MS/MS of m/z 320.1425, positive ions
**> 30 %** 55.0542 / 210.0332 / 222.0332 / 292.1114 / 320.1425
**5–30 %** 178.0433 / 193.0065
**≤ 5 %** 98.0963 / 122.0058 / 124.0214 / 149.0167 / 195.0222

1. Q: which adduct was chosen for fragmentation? [M+H]+
2. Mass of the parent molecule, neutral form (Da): 319.1354
3. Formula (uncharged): C16H21N3O2S
4. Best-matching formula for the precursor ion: C16H22N3O2S+
5. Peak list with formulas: 292.1114 C14H18N3O2S+; 222.0332 C9H8N3O2S+; 55.0542 C4H7+
6. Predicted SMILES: CCOC(=O)c1sc2ncnc(N3CCCC(C)C3)c2c1C
7. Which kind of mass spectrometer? Orbitrap ID-X, MSn scans merged into one pseudo-MS2
8. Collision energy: merged NCE 15/20/40/45/60
